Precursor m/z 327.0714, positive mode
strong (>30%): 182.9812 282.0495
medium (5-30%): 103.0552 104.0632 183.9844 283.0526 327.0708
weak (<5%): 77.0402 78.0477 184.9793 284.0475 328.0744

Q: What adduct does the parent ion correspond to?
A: [M+H]+
Q: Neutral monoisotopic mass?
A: 326.0630
Q: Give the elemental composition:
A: C14H19BrN2O2
Q: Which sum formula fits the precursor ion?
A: C14H20BrN2O2+
Q: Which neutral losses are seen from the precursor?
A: CH3NO (formamide (or NH3 + CO)) to 282.0495
Q: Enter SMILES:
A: C1(C(N)=O)CC(OC)CN1Cc1ccc(C)cc1Br
Q: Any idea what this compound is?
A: (2S,4S)-1-[(2-bromo-4-methylphenyl)methyl]-4-methoxypyrrolidine-2-carboxamide
Q: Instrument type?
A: Bruker timsTOF Pro 2
Q: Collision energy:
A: 20/40/60 eV combined
